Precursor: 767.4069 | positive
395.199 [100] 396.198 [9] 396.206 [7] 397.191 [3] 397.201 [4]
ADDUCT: [2M+Na]+
FORMULA: C18H32N2O4S
INSTRUMENT: Bruker timsTOF Pro 2
COLLISION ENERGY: 20/40/60 eV combined
